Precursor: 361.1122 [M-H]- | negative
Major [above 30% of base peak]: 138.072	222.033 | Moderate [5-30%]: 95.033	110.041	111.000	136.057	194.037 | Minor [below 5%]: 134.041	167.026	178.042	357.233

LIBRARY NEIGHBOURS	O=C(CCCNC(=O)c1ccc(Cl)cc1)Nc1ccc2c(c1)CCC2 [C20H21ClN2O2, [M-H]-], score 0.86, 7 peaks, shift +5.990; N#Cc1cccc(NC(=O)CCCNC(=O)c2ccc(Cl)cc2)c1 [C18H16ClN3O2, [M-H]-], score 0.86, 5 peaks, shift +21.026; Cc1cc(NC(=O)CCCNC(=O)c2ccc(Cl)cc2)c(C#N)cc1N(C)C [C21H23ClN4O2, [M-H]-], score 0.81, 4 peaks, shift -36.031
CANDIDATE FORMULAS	C19H20ClFN2O2 (-0.7 ppm), C11H24ClFN4O4S (+1.1 ppm), C10H24FN4O5PS (+1.6 ppm), C10H19N8O5P (-5.9 ppm), C13H22ClF3N2O4 (-7.0 ppm); 108 CHNOPSFCl formulas within 10 ppm
FORMULA	C19H20ClFN2O2
SMILES	CCN(C(=O)CCCNC(=O)c1ccc(Cl)cc1)c1ccc(F)cc1
INSTRUMENT	Bruker timsTOF Pro 2
COLLISION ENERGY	20/40/60 eV combined
CCS	183.1
